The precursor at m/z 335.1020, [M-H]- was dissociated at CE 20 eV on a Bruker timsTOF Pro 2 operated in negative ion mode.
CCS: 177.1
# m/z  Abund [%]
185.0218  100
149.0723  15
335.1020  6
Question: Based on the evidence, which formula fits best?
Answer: C17H15F3N2O2
Question: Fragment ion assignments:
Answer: 185.0218 C9H4F3O-, 149.0723 C8H9N2O-
Question: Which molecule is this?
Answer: 1-{3-methyl-1H,2H,3H-pyrido[2,3-b][1,4]oxazin-1-yl}-2-[4-(trifluoromethyl)phenyl]ethan-1-one
Question: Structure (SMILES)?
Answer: c1cc(C(F)(F)F)ccc1CC(=O)N1CC(C)Oc2ncccc21
